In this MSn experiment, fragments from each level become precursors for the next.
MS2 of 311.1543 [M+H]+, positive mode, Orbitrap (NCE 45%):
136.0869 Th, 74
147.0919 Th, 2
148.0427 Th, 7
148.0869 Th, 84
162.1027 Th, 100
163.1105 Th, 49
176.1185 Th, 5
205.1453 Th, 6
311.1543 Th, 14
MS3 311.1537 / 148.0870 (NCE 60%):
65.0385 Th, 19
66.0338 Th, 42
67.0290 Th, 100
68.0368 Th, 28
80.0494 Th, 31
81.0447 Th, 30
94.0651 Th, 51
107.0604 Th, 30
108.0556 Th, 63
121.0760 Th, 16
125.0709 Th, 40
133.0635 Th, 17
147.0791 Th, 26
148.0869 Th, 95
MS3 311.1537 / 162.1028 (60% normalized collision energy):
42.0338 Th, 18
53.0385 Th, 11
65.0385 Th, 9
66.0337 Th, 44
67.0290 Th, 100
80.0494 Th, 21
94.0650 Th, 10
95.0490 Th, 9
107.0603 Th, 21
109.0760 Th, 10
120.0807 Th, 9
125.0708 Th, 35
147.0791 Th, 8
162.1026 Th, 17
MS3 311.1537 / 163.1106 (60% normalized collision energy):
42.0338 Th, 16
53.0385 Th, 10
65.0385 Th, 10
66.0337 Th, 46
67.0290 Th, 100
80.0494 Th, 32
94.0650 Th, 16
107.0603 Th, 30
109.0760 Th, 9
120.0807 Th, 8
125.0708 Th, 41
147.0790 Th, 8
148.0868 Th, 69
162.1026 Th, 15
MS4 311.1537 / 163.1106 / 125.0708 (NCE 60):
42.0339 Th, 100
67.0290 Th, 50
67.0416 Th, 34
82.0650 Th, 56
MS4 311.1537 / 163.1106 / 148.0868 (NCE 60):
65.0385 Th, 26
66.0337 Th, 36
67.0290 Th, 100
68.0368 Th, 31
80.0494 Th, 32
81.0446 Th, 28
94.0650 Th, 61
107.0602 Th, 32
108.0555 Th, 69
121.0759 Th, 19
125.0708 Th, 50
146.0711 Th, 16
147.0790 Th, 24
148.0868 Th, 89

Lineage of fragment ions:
C14H23N4O2S+, minus C6H13NO2S gives C8H10N3+
C14H23N4O2S+, minus C5H11NO2S gives C9H12N3+
C14H23N4O2S+, minus C5H10NO2S gives C9H13N3+, minus CH3 gives C8H10N3+
FORMULA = C14H22N4O2S
NAME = N-{[1-(4,6-dimethylpyrimidin-2-yl)azetidin-3-yl]methyl}-N-methylcyclopropanesulfonamide
SMILES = O=S(=O)(C1CC1)N(C)CC1CN(c2nc(C)cc(C)n2)C1
